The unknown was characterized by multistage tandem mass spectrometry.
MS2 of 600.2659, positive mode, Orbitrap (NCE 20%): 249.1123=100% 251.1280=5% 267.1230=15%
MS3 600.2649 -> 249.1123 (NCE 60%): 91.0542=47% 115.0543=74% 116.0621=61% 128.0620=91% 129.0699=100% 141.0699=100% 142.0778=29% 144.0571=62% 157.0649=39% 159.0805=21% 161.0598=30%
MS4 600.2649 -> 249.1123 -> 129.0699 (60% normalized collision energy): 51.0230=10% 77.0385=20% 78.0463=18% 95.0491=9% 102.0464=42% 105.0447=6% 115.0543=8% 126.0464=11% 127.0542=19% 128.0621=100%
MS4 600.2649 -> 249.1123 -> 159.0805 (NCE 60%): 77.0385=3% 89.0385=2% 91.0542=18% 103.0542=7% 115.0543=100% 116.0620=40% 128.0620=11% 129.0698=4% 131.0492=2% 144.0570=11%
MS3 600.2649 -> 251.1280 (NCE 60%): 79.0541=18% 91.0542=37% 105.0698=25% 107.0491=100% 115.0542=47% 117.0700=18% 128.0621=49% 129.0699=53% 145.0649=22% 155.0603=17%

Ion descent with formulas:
C28H42NO13+ -(C14H25NO9)-> C14H17O4+ -(C3H6O3)-> C11H11O+
C28H42NO13+ -(C14H23NO9)-> C14H19O4+
ADDUCT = [M+NH4]+
FORMULA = C28H38O13
NP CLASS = Shikimates and Phenylpropanoids; Lignans; Arylnaphthalene and aryltetralin lignans
NAME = (-)-Lyoniresinol 9'-O-glucoside
SMILES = COc1cc(C2c3c(cc(OC)c(O)c3OC)CC(CO)C2COC2OC(CO)C(O)C(O)C2O)cc(OC)c1O
